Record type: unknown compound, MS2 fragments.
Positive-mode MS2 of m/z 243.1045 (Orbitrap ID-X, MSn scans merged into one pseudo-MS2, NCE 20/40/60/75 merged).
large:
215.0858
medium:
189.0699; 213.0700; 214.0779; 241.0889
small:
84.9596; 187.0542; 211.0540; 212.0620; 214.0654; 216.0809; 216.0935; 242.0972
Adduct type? [M]+. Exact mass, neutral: 243.1048. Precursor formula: C18H13N+. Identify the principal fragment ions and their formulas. 242.0972 C18H12N+. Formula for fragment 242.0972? C18H12N+. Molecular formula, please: C18H13N. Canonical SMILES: c1(N)cc2c3ccccc3ccc2c2ccccc12. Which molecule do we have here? 6-Chrysenamine.
